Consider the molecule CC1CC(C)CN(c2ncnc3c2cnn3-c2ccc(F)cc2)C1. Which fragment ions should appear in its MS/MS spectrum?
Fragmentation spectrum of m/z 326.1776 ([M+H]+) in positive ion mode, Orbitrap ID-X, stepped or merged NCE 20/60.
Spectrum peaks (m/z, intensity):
326.1774 : 999 / 242.0837 : 141 / 230.0837 : 90 / 203.0727 : 22 / 69.0697 : 46 / 55.0541 : 274
